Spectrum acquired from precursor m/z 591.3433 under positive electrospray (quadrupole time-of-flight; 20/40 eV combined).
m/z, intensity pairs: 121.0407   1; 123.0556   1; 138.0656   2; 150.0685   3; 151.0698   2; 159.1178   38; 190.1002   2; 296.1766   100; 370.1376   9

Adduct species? [2M+H]+. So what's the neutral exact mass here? 295.1685. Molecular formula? C18H21N3O. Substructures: amide; benzene ring; pyrrolidine. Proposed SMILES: Cc1ccc(C2CCCN2C(=O)c2nccnc2C)cc1C.
